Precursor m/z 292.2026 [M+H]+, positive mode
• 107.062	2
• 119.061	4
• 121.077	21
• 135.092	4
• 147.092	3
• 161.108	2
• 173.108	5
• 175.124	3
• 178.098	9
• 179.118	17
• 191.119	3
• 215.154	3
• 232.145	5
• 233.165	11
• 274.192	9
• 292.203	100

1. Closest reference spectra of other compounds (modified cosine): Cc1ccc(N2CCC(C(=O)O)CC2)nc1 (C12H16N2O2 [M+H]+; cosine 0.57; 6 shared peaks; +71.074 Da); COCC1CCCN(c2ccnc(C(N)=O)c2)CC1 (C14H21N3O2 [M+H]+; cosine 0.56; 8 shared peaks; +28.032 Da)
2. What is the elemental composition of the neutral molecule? C16H25N3O2
3. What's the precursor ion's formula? C16H26N3O2+
4. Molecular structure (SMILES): CCCOC1CCCN(c2ccnc(C(=O)NC)c2)CC1
5. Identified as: N-methyl-4-(4-propoxyazepan-1-yl)pyridine-2-carboxamide
6. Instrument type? Bruker timsTOF Pro 2
7. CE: 20/40/60 eV combined
8. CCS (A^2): 170.4
